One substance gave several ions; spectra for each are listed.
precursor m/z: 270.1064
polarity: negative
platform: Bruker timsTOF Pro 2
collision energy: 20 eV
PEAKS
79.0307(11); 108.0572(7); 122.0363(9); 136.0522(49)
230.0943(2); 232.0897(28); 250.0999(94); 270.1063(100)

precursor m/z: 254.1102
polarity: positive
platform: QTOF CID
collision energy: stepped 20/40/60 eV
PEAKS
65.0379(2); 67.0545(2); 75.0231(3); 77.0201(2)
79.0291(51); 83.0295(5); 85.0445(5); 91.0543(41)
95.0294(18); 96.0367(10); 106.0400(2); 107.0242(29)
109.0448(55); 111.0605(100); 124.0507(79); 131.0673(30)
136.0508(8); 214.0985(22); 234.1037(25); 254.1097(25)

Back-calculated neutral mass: 271.1137 from 270.1064 as [M-H]-; 271.1135 from 254.1102 as [M+H-H2O]+.
FORMULA	C12H15F2N3O2
FRAGMENTS	from the [M+H-H2O]+ precursor, 131.0673 C7H9F2+; 124.0507 C5H6N3O+; 111.0605 C7H8F+; 109.0448 C7H6F+; 79.0291 C4H3N2+
SMILES	O=C(NCC1(O)CCC(F)(F)CC1)c1cnccn1
NAME	N-[(4,4-difluoro-1-hydroxycyclohexyl)methyl]pyrazine-2-carboxamide
